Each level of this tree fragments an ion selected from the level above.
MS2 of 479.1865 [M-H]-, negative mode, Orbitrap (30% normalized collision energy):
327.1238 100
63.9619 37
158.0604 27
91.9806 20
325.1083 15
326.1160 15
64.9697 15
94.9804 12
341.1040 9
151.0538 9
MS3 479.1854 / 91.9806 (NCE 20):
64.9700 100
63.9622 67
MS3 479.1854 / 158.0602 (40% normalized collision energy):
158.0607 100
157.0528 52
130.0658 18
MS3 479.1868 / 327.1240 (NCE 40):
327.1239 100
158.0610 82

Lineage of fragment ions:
C24H27N6O3S-, minus C23H25N5O gives CH2NO2S-
Question: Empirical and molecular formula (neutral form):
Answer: C24H28N6O3S
Question: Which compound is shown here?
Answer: Sulfatinib
Question: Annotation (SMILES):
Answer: Cc1cc2cc(Oc3ccnc(Nc4cccc(CS(=O)(=O)NCCN(C)C)c4)n3)ccc2[nH]1
